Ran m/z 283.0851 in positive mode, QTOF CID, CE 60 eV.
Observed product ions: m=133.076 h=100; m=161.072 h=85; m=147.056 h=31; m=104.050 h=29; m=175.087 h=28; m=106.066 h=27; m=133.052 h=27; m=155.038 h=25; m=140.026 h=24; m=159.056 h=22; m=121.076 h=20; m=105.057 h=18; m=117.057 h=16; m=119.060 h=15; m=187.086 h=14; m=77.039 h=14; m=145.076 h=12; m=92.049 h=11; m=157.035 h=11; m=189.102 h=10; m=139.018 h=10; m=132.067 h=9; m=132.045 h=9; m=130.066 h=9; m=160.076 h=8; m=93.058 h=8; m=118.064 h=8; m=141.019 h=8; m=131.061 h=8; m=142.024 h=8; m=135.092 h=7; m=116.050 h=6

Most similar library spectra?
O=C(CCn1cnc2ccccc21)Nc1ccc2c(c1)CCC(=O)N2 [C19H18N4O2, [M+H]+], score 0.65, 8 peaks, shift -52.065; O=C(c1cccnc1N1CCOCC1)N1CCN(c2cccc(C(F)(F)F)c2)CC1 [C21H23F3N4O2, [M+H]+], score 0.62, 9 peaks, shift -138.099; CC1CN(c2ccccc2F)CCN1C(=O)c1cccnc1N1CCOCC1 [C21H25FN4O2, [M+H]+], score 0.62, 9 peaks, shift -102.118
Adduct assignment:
[M+H]+
Neutral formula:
C13H15ClN2O3
Fragment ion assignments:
175.087 C10H11N2O+, 161.072 C9H9N2O+, 159.056 C9H7N2O+, 155.038 C7H8ClN2+, 147.056 C8H7N2O+, 140.026 C7H7ClN+, 133.076 C8H9N2+, 104.050 C7H6N+
Which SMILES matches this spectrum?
COCC(=O)Nc1ccc(N2CCCC2=O)c(Cl)c1
